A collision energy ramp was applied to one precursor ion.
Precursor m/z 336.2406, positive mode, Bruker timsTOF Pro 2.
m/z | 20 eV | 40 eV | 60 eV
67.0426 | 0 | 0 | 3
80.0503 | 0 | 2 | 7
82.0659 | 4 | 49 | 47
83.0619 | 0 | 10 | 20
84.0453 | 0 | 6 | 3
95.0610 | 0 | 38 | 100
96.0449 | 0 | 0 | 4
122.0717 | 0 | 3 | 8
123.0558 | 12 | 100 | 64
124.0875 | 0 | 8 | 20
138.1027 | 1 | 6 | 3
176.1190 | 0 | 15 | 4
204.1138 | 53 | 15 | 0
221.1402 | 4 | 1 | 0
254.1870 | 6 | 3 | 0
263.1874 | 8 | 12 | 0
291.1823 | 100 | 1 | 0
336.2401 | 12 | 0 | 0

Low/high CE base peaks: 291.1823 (C15H23N4O2+) / 95.0610 (C5H7N2+).
Q: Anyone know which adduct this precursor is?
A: [M+H]+
Q: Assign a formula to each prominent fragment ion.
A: 291.1823 C15H23N4O2+, 263.1874 C14H23N4O+, 204.1138 C11H14N3O+, 176.1190 C10H14N3+, 124.0875 C6H10N3+, 123.0558 C6H7N2O+, 95.0610 C5H7N2+, 83.0619 C4H7N2+
Q: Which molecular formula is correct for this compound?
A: C17H29N5O2
Q: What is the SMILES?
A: C1(NC(=O)C(C)C)CCN(C(=O)C(c2cncn2C)N(C)C)CC1
